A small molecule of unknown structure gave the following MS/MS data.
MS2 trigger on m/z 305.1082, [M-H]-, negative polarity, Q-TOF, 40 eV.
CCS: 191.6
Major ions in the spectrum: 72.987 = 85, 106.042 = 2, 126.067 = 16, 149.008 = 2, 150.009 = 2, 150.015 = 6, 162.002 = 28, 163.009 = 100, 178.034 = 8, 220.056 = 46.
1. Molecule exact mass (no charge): 306.1150
2. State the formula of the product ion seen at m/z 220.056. C10H10N3OS-
3. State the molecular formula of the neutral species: C14H18N4O2S
4. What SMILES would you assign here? COc1cccc(Cc2nnc(NC(=O)NC(C)C)s2)c1
